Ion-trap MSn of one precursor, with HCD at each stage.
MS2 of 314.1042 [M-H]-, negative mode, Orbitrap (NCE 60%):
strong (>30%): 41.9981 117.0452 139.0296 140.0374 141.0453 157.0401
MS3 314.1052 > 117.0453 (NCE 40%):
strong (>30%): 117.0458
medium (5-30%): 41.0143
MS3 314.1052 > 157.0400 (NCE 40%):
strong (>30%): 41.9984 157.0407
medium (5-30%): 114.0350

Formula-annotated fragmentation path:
C18H12N5O- -(C11H7N3O)-> C7H5N2-
Formula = C18H13N5O
Smiles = c1cc(-c2nc(Cn3cnc4ccccc43)no2)c2[nH]ccc2c1
